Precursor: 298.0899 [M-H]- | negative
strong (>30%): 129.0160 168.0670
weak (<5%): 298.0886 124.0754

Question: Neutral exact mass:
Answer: 299.0969
Question: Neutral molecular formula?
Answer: C14H15F2NO4
Question: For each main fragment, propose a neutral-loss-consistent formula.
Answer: 168.0670 C8H10NO3-; 129.0160 C6H3F2O-
Question: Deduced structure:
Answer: CC(COc1ccc(F)cc1F)NC(=O)C1CC1C(=O)O
Question: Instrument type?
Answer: Bruker timsTOF Pro 2
Question: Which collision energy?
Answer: 20 eV
Question: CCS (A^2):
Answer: 167.1
